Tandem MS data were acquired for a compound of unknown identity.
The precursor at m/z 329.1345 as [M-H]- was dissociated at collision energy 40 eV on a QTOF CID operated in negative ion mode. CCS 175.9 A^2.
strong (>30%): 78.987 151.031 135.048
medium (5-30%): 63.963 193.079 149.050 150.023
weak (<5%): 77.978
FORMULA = C15H23FN2O3S
SMILES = CC(C)(C)S(=O)(=O)CC(=O)Nc1ccc(F)cc1NC(C)C
